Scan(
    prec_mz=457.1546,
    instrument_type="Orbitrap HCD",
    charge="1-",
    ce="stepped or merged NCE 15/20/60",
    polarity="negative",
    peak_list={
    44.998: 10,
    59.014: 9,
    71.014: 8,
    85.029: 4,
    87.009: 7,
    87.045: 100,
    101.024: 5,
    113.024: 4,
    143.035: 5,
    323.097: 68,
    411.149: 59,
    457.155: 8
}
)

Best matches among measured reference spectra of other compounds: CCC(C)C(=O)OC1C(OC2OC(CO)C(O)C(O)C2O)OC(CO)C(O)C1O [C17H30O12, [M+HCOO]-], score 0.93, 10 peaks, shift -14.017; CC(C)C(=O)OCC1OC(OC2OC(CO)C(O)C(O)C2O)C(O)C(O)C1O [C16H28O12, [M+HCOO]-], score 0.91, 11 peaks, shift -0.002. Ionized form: [M+HCOO]-. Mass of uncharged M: 412.1581. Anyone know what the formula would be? C16H28O12. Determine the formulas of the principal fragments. 411.149 C16H27O12-; 323.097 C12H19O10-; 101.024 C4H5O3-; 87.045 C4H7O2-; 87.009 C3H3O3-; 71.014 C3H3O2-; 59.014 C2H3O2-; 44.998 CHO2-. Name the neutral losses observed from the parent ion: CH2O2 (formic acid from the adduct) to 411.149. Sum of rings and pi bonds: 3. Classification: Organooxygen compounds / Carbohydrates and carbohydrate conjugates. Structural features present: ester; alcohol; glycoside. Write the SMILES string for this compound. CC(C)C(=O)OC1C(O)C(CO)OC(OC2OC(CO)C(O)C(O)C2O)C1O.
